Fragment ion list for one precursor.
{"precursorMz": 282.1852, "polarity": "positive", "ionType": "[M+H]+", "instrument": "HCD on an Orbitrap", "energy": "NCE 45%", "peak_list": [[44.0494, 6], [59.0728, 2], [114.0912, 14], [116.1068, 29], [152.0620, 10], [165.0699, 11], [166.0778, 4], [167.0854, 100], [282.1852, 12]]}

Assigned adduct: [M+H]+. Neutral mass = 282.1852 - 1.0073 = 281.1779 Da.
Mass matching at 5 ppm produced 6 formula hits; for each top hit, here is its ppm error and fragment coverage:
C19H23NO -0.1 ppm, 100%
C9H21F2N7O +1.3 ppm, 86%
C11H27N3O3S +2.2 ppm, 29%
Fragment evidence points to C19H23NO; deviation -0.1 ppm, 9 rings plus double bonds.
Peak-by-peak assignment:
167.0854 C13H11+, loss of C6H13NO
166.0778 C13H10+, loss of C6H14NO
165.0699 C13H9+, loss of C6H15NO
116.1068 C6H14NO+, loss of C13H10
114.0912 C6H12NO+, loss of C13H12
44.0494 C2H6N+, loss of C17H18O
Likely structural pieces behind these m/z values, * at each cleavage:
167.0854 *C(c1ccccc1)c1ccccc1
166.0778 *C(c1ccccc1)c1ccccc1
165.0699 *C(c1ccccc1)c1ccccc1
116.1068 *OC1CCN(C)CC1
Identified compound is diphenylpyraline; C19H23NO; O(C1CCN(C)CC1)C(c1ccccc1)c1ccccc1
